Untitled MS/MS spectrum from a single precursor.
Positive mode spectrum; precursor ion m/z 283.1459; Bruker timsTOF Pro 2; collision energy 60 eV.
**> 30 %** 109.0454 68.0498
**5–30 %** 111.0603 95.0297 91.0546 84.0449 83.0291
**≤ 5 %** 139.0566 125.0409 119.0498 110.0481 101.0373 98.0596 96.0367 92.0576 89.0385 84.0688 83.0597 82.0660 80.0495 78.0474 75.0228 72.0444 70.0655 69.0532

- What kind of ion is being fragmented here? [M+H]+
- What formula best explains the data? C14H19FN2O3
- Please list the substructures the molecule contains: amide, methoxy, secondary amine, benzene ring, pyrrolidine, aryl fluoride
- Suggested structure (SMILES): C1(OC)CNCC1NC(=O)COc1cc(C)ccc1F
